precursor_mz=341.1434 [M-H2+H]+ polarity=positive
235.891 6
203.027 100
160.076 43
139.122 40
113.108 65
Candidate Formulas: C10H24ClFN8S (+0.2 ppm), C18H22N4OS (+1.0 ppm), C12H27ClN4O3S (+7.4 ppm); 54 CHNOPSFCl formulas within 10 ppm
Formula: C18H22N4OS
Fragments: 203.027 C10H7N2OS+; 139.122 C8H15N2+; 113.108 C6H13N2+
Smiles: C1CN(C(=O)Nc2cc(-c3ccccc3)ns2)CC1N1CCCC1
Instrument: Bruker timsTOF Pro 2
Collision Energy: 40 eV
Ccs: 187.7
